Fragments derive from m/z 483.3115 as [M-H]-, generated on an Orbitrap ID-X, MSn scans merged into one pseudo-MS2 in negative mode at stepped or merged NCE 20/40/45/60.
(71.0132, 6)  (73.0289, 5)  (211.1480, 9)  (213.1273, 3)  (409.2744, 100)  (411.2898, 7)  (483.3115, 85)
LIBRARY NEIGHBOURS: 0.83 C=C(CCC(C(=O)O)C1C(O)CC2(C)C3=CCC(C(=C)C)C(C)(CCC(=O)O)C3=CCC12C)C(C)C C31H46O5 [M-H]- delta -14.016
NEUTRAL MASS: 484.3189
FORMULA: C30H44O5
FRAGMENTS: 411.2898 C27H39O3-, 409.2744 C27H37O3-, 211.1480 C16H19-
NP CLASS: Terpenoids; Triterpenoids; Lanostane, Tirucallane and Euphane triterpenoids
SMILES: C=C(C)C1CC=C2C(=CCC3(C)C(C(CCC=C(C)C)C(=O)O)C(O)CC23C)C1(C)CCC(=O)O
NAME: Poricoic acid B
MAIN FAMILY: Polyporaceae
